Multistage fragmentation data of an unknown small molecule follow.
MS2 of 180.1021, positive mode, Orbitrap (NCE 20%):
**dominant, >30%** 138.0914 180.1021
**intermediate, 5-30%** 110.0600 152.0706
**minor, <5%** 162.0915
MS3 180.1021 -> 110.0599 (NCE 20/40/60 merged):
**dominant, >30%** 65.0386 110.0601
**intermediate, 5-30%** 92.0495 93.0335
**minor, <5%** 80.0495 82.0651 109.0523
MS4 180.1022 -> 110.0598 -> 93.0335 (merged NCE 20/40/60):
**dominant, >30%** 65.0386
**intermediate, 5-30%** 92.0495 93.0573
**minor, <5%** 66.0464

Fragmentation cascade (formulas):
C10H14NO2+ -(C4H6O)-> C6H8NO+ -(H3N)-> C6H5O+
adduct: [M+H]+
formula: C10H13NO2
class: Benzenoids > Benzene and substituted derivatives > Anilides
name: phenacetin
smiles: CCOc1ccc(NC(C)=O)cc1
